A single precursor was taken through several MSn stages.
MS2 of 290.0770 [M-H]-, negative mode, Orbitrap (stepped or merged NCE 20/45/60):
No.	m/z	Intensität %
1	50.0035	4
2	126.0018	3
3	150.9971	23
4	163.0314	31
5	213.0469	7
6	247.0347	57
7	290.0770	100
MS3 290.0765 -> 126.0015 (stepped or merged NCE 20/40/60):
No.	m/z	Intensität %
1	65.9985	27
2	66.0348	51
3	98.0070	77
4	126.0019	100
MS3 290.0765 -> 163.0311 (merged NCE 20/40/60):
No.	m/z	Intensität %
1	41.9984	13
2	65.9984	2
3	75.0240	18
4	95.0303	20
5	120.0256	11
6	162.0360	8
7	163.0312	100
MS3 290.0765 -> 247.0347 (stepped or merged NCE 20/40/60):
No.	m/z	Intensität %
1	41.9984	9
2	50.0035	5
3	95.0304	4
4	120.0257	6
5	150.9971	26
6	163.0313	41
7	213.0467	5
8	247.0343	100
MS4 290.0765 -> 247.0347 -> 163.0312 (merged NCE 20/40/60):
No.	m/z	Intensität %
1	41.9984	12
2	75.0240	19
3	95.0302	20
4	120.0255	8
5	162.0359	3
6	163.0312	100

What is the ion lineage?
C14H13FN3OS- -(C2H5N)-> C12H8FN2OS-
formula	C14H14FN3OS
smiles	CN1CCc2nc(NC(=O)c3cccc(F)c3)sc2C1
name	3-FLUORO-N-{5-METHYL-4H,5H,6H,7H-[1,3]THIAZOLO[5,4-C]PYRIDIN-2-YL}BENZAMIDE
